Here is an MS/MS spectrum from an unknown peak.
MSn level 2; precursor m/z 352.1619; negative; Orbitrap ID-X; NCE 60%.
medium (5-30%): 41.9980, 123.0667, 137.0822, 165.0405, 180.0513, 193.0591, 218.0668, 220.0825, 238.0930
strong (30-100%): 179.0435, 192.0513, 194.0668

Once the [M-H]- adduct is accounted for, M = 352.1619 + 1.0073 = 353.1692 Da.
Tolerance 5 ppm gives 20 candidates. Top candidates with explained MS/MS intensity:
C15H31NO4S2 -0.8 ppm, 96%
C15H23N5O5 -2.1 ppm, 100%
C15H26ClF2N3O2 +2.9 ppm, 94%
C14H26F2N3O3P +3.4 ppm, 94%
best_formula=C15H23N5O5 ppm_error=-2.1 rdbe=7
Can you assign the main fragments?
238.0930 C9H12N5O3-, loss of C6H10O2
220.0825 C9H10N5O2-, loss of C6H12O3
218.0668 C9H8N5O2-, loss of C6H14O3
194.0668 C7H8N5O2-, loss of C8H14O3
192.0513 C7H6N5O2-, loss of C8H16O3
180.0513 C6H6N5O2-, loss of C9H16O3
165.0405 C6H5N4O2-, loss of C9H17NO3
41.9980 CNO-, loss of C14H22N4O4; cyanate
Which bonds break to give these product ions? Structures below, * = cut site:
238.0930 *n1c(NCC(C)O)nc2c1c(=O)[nH]c(=O)n2C
220.0825 *C(C)CNc1nc2c(c(=O)[nH]c(=O)n2C)n1*
218.0668 *C(C)CNc1nc2c(c(=O)[nH]c(=O)n2C)n1*
180.0513 *Nc1nc2c(c(=O)[nH]c(=O)n2C)n1*
Candidate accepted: C=CCOCC(O)Cn1c(NCC(C)O)nc2c1c(=O)[nH]c(=O)n2C, C15H23N5O5.
